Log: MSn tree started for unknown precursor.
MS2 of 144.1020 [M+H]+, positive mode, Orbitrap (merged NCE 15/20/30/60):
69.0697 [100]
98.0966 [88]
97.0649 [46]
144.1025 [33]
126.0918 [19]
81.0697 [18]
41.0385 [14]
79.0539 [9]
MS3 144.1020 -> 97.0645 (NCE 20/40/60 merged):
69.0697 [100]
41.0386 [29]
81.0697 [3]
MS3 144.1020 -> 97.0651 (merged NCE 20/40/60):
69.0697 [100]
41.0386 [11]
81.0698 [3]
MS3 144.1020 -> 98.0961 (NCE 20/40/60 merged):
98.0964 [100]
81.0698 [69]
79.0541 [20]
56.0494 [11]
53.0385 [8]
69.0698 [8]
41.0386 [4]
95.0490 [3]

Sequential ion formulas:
C7H14NO2+ -(CH5NO)-> C6H9O+
C7H14NO2+ -(CH5NO)-> C6H9O+
C7H14NO2+ -(CH2O2)-> C6H12N+
- MolecularFormula: C7H13NO2
- Write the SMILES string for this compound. C(=O)(O)C1(CN)CCCC1
